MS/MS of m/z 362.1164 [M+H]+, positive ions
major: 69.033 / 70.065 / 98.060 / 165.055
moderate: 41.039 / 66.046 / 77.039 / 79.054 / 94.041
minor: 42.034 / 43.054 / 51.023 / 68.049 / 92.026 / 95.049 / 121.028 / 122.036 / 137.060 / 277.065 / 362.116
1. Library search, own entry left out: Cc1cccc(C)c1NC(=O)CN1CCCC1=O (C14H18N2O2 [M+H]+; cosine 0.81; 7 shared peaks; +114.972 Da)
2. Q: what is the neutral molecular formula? C17H19N3O4S
3. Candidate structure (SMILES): COc1ccc(C(=O)N(CN2CCCC2=O)c2nccs2)cc1OC
4. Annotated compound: 3,4-dimethoxy-N-[(2-oxopyrrolidin-1-yl)methyl]-N-(1,3-thiazol-2-yl)benzamide
5. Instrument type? Orbitrap ID-X, MSn scans merged into one pseudo-MS2
6. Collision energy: merged NCE 20/30/40/60
